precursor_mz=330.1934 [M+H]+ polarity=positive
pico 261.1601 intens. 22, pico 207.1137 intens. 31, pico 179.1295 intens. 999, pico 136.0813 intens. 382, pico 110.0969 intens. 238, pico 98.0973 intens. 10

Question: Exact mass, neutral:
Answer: 329.1852
Question: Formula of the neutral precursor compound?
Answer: C17H23N5O2
Question: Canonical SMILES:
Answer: COc1ccc(NC(=O)CN2CCCC(Cn3cncn3)C2)cc1
Question: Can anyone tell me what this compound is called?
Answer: N-(4-methoxyphenyl)-2-{3-[(1H-1,2,4-triazol-1-yl)methyl]piperidin-1-yl}acetamide
Question: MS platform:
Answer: Bruker timsTOF Pro 2
Question: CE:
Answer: 40 eV
Question: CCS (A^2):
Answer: 183.6
